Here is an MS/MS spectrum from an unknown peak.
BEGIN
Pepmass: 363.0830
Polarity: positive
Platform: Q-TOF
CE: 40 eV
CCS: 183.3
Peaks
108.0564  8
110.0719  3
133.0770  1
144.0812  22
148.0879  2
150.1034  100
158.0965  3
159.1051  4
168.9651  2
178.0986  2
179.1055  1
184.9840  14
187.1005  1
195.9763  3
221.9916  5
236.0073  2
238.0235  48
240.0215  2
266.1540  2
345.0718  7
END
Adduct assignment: [M+H]+. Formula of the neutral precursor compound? C16H19BrN4O. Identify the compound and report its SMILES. c1c(N2CCCC(Nc3ccc(Br)c(C)c3)C2=O)cnn1C.
